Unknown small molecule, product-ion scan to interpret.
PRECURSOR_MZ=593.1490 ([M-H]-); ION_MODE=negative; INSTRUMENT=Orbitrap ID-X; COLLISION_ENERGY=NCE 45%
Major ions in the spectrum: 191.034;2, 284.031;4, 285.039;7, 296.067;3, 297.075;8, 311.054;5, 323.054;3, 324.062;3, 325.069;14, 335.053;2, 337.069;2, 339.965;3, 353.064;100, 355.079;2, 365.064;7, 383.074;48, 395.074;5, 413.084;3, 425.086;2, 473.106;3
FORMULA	C27H30O15
GROUPS	phenol; alcohol; benzene ring
SMILES	O=c1cc(-c2ccc(O)cc2)oc2c(C3OC(CO)C(O)C(O)C3O)c(O)c(C3OC(CO)C(O)C(O)C3O)c(O)c12
NAME	Vicenin 2
